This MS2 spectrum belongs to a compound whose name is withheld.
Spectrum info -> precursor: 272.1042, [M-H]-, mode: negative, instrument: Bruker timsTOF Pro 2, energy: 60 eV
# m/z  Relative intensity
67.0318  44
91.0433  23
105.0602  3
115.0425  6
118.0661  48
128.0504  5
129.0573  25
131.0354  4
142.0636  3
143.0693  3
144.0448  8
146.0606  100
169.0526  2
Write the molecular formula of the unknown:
C14H15N3O3
Report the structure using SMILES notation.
COC(=O)CCc1cccc(NC(=O)c2cc[nH]n2)c1
